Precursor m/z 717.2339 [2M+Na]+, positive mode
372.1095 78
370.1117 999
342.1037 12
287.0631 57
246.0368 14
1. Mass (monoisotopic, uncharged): 347.1216
2. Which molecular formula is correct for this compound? C16H18FN5OS
3. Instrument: Bruker timsTOF Pro 2
4. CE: 40 eV
5. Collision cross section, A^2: 252.8
